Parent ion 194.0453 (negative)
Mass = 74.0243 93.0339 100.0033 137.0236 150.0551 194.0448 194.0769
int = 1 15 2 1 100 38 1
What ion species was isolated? [M-H]-
Based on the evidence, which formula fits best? C9H9NO4
Formula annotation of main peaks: 150.0551 C8H8NO2-, 93.0339 C6H5O-
What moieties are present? carboxylic acid, amide, phenol, benzene ring
Report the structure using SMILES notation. C(NC(=O)c1ccccc1O)C(=O)O
Compound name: Salicyluric acid
Instrument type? Orbitrap ID-X
Which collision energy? NCE 20%
